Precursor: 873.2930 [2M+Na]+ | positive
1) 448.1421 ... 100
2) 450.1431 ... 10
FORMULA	C21H23N5O3S
INSTRUMENT	Bruker timsTOF Pro 2
COLLISION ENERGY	stepped 20/40/60 eV
CCS	282.7
